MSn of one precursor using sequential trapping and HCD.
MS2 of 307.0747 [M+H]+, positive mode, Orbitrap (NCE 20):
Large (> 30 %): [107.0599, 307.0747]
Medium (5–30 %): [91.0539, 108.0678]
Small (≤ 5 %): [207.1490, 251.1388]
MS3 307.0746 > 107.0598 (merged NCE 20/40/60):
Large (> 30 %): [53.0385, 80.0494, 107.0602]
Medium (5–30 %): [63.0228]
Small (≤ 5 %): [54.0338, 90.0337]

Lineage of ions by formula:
C14H15N2O4S+ -(C8H8O4S)-> C6H7N2+
Predicted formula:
C14H14N2O4S
Compound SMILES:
Nc1ccc(NS(=O)(=O)c2ccc3c(c2)OCCO3)cc1
